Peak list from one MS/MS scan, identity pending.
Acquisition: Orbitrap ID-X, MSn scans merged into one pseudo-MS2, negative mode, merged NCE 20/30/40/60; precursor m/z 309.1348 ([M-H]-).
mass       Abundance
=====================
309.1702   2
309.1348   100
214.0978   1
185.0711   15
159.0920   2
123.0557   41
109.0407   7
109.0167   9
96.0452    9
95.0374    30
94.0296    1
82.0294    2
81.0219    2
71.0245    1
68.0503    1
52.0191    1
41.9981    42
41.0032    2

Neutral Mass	310.1430
Fragments	185.0711 C11H9N2O-, 123.0557 C6H7N2O-, 109.0407 C5H5N2O-, 41.9981 CNO-
Diagnostic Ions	41.9981 = cyanate
Formula	C17H18N4O2
Smiles	c1cccc2[nH]cc(CCNC(=O)Cn3nc(C)ccc3=O)c12
